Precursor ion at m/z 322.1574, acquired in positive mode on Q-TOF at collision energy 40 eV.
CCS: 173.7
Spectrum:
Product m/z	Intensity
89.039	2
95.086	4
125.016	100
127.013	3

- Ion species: [M+H]+
- Which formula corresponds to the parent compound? C18H24ClNO2
- Proposed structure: O=C(O)CCCN(Cc1ccccc1Cl)CC1CC2CC2C1
